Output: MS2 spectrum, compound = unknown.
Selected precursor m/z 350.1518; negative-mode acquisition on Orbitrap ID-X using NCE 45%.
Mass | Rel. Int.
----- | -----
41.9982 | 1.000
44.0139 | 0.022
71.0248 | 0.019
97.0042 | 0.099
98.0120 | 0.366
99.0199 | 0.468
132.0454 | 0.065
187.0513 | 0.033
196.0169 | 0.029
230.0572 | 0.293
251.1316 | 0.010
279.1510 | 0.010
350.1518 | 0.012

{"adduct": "[M-H]-", "fragments": "99.0199 C3H3N2O2-; 98.0120 C3H2N2O2-; 41.9982 CNO-", "formula": "C20H21N3O3", "rdbe": "12", "groups": "amide, imide, urea, benzene ring", "smiles": "CC(C)(C(=O)Nc1ccc(CC2NC(=O)NC2=O)cc1)c1ccccc1"}
